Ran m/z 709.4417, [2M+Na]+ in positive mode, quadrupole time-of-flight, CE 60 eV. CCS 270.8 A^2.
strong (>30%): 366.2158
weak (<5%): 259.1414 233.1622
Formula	C20H29N3O2
Precursor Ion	C40H58N6NaO4+
Groups	amide; urea; benzene ring
Smiles	CC(NC(=O)CCNC(=O)NCc1ccccc1)C1CC2CCC1C2
